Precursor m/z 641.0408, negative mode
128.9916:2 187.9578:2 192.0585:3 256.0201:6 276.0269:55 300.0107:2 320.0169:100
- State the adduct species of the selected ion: [2M-H]-
- What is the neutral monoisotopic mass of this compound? 321.0238
- Formula: C12H13ClFNO4S
- 2D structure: CC1CN(S(=O)(=O)c2c(F)cccc2Cl)CC1C(=O)O
- Instrument: Bruker timsTOF Pro 2
- Which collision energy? 20/40/60 eV combined
- CCS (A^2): 220.7
